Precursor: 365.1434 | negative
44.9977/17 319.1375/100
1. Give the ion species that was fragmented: [M+HCOO]-
2. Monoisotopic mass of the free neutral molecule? 320.1449
3. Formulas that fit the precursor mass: C16H18F2N4O (+1.0 ppm), C18H24O3S (+1.8 ppm), C8H22F2N6O3S (+3.1 ppm), C14H23F2N2O2P (-4.1 ppm), C15H23ClF2N2O (-4.7 ppm); 16 CHNOPSFCl formulas within 5 ppm
4. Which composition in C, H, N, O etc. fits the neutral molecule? C16H18F2N4O
5. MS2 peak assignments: 319.1375 C16H17F2N4O-
6. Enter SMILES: Cc1ccccc1CC1CN(C(=O)Nc2cnn(C(F)F)c2)C1
7. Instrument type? Orbitrap ID-X
8. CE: NCE 15
